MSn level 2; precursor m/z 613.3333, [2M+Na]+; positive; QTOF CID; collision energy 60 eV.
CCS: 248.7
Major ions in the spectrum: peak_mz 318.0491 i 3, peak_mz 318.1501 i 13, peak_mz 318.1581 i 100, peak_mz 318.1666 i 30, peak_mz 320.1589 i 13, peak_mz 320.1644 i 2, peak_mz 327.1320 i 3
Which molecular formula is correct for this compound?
C15H25N3OS
